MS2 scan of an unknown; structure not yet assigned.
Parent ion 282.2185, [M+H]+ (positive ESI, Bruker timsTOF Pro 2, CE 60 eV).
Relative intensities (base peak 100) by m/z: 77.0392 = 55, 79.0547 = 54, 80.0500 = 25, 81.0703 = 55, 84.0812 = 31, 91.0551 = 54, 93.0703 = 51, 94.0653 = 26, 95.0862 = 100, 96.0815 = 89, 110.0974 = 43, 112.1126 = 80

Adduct [M+H]+ -> M = 282.2185 - 1.0073 = 281.2112 Da
Got 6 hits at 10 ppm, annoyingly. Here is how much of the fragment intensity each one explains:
C8H27N9S +0.7 ppm, 17%
C15H27N3O2 +3.2 ppm, 100%
C10H28ClN7 +6.2 ppm, 0%
C8H24FN9O +8.7 ppm, 17%
C10H25F2N7 -9.7 ppm, 17%
Selected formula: C15H27N3O2 (error +3.2 ppm, RDBE 4).
Assign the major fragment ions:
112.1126 C7H14N+, loss of C8H14N2O2
96.0815 C6H10N+, loss of C9H18N2O2
95.0862 C7H11+, loss of C8H17N3O2
81.0703 C6H9+, loss of C9H19N3O2
77.0392 C6H5+, loss of C9H23N3O2
Cleaved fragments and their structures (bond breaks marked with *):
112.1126 *CCC1CCN(*)CC1
96.0815 *C1CC2(C1)CC2N
81.0703 *C1CC2(C1)CC2*
77.0392 *C1CC2(C1)CC2*
Everything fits N-{1-aminospiro[2.3]hexan-5-yl}-4-(2-methoxyethyl)piperidine-1-carboxamide, C15H27N3O2, SMILES COCCC1CCN(C(=O)NC2CC3(C2)CC3N)CC1.
